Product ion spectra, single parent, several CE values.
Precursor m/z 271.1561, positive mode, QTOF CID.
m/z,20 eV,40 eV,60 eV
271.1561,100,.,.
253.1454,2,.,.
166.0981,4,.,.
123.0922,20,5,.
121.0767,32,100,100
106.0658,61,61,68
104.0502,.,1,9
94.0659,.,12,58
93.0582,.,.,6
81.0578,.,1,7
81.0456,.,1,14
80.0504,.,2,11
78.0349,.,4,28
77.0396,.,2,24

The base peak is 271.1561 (C15H19N4O+) when the collision energy is low and 121.0767 (C7H9N2+) when it is high.
1. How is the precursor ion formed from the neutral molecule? [M+H]+
2. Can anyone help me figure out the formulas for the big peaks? 123.0922 C7H11N2+, 121.0767 C7H9N2+, 106.0658 C7H8N+, 94.0659 C6H8N+, 81.0456 C4H5N2+, 80.0504 C5H6N+, 78.0349 C5H4N+, 77.0396 C6H5+
3. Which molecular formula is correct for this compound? C15H18N4O
4. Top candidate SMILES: O=C(NCCc1ccccn1)C1CCCc2[nH]ncc21
5. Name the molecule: N-[2-(pyridin-2-yl)ethyl]-4,5,6,7-tetrahydro-1H-indazole-4-carboxamide
